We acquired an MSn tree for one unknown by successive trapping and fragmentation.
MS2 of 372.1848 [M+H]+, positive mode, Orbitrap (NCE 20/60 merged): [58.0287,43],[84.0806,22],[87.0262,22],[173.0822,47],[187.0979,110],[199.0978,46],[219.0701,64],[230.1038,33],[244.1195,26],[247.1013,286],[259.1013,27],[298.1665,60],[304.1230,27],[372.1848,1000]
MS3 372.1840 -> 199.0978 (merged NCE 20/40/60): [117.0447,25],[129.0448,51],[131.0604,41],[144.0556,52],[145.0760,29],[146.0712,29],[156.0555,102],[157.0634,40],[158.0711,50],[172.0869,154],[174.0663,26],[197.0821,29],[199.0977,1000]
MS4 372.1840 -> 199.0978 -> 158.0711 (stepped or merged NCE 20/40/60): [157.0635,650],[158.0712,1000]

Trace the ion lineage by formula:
C19H26N5OS+ -(C8H15NOS)-> C11H11N4+ -(C2H3N)-> C9H8N3+
1. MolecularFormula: C19H25N5OS
2. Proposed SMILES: C(=O)(Cn1ccnc1-c1ccnc(N2CCSCC2)c1)NC1CCCC1
